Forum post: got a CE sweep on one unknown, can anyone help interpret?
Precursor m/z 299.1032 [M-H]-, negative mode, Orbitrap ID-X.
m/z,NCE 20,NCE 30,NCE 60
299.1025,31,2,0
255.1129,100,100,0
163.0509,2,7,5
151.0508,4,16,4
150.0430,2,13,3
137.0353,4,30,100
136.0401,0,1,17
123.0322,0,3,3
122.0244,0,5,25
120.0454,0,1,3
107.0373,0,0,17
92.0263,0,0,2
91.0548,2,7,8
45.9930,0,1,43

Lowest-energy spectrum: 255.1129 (C15H15N2O2-) on top. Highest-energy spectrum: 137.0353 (C6H5N2O2-) on top.
- Proposed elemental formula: C16H16N2O4
- Inferred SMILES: O=C(O)c1cc([N+](=O)[O-])ccc1NCCCc1ccccc1
- Putative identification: NPPB
